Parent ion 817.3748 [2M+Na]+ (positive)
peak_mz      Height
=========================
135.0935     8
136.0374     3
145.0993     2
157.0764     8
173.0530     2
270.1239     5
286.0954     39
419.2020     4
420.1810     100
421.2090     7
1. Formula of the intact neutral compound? C21H24FN5O2
2. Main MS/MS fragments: 420.1810 C21H24FN5NaO2+; 286.0954 C16H13N3NaO+; 157.0764 C10H9N2+
3. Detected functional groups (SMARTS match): amide; benzene ring; pyrazole; aryl fluoride
4. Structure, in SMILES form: c1(C)ccc(-c2noc(CCC(=O)N(C)C3CCCc4c3cnn4C)n2)cc1F
5. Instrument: Bruker timsTOF Pro 2
6. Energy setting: 60 eV
7. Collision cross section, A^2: 269.4
